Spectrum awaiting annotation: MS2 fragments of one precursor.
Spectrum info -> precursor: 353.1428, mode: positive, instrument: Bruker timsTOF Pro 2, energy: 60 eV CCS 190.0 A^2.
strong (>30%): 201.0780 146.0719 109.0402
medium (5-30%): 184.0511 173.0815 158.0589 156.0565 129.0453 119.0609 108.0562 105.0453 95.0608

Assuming [M+H]+, subtracting the adduct gives 353.1428 - 1.0073 = 352.1355 Da for the neutral.
Mass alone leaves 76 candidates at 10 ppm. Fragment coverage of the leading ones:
C11H16N10O4 -0.2 ppm, 100%
C19H20N4OS -0.7 ppm, 100%
C16H18F2N4O3 +2.3 ppm, 100%
C21H21ClN2O +3.6 ppm, 100%
C14H15F3N8 -4.7 ppm, 100%
Same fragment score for C16H18F2N4O3 and C11H16N10O4; reported formula C16H18F2N4O3 (error +2.3 ppm, RDBE 9).
Going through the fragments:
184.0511 C10H6N3O+, loss of C6H13F2NO2
173.0815 C9H9N4+, loss of C7H10F2O3
158.0589 C10H8NO+, loss of C6H11F2N3O2
119.0609 C7H7N2+, loss of C9H12F2N2O3
109.0402 C5H5N2O+, loss of C11H14F2N2O2
108.0562 C5H6N3+, loss of C11H13F2NO3
105.0453 C6H5N2+, loss of C10H14F2N2O3
95.0608 C5H7N2+, loss of C11H12F2N2O3
Structural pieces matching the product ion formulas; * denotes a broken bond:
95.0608 *Nc1ccc(*)nc1
The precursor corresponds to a C16H18F2N4O3 species with structure O(c1ccc(NC(=O)c2cnn(C3CCOCC3)c2C)cn1)C(F)F.
A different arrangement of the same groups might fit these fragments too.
